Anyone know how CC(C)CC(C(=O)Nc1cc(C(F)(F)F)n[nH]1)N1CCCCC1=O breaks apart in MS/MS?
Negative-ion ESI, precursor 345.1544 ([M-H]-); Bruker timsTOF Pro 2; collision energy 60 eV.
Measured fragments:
- Dominant, above 30% of base peak: 82.009; 150.028
- Intermediate, 5-30%: 81.002; 100.000; 102.015; 130.022; 149.021; 176.007
- Minor, below 5%: 98.061; 160.014
